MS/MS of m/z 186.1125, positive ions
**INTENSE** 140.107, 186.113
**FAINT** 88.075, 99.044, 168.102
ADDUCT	[M+H]+
CANDIDATE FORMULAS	C9H15NO3 (+0.2 ppm)
FORMULA	C9H15NO3
FRAGMENTS	140.107 C8H14NO+
CLASS	Organic acids and derivatives / Carboxylic acids and derivatives
GROUPS	carboxylic acid; tertiary amine; morpholine
SMILES	C1CCC1(C(=O)O)N1CCOCC1
INSTRUMENT	Orbitrap ID-X
COLLISION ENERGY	NCE 20%
